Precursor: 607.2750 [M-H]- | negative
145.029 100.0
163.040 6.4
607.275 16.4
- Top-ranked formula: C31H44O12
- Write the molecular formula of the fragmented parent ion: C31H43O12-
- Indicative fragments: 163.040 = coumarate
- Compound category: Prenol lipids / Terpene glycosides
- Which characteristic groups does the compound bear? ester; phenol; alcohol; glycoside; benzene ring; prenyl
- Structure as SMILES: CC(C)=CCCC(C)=CCOC1OC(CO)C(OC(=O)C=Cc2ccc(O)cc2)C(OC2OC(C)C(O)C(O)C2O)C1O
- Name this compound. ligurobustoside C
- Organism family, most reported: Oleaceae
- Instrument: Orbitrap ID-X
- Collision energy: NCE 20%
